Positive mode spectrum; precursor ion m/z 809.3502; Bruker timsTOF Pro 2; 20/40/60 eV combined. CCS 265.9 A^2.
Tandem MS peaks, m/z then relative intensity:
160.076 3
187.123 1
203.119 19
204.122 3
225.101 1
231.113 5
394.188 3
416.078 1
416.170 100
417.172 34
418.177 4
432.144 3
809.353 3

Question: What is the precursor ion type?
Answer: [2M+Na]+
Question: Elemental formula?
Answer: C21H23N5O3
Question: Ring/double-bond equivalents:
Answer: 13
Question: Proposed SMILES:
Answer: CCN(C(=O)c1cc(Cn2cc(C)cn2)on1)C1CCN(c2ccccc2)C1=O
